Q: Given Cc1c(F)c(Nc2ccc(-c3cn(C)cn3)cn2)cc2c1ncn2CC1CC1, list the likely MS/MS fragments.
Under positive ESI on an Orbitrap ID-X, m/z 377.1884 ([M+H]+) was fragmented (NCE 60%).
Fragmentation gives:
    55.0542 <427>
    105.0447 <269>
    146.0713 <509>
    173.0824 <578>
    302.1278 <589>
    303.1355 <999>
    307.1105 <290>
    315.1355 <514>
